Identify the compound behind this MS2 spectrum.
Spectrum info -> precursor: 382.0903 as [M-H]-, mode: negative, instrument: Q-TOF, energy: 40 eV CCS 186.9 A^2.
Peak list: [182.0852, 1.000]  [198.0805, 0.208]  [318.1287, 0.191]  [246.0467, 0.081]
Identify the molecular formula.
C16H21N3O4S2
Compound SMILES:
CCN(CC)S(=O)(=O)c1ccc(S(=O)(=O)Nc2ncccc2C)cc1
